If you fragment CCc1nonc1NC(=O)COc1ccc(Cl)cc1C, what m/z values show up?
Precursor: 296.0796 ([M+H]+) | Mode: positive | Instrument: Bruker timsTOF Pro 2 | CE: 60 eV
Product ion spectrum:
m/z 77.0388 [11] 79.0538 [2] 89.0386 [69] 91.0536 [15] 98.9997 [33] 107.0498 [22] 109.0387 [3] 125.0158 [100] 142.0191 [2] 152.0276 [4]
CCS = 166.6
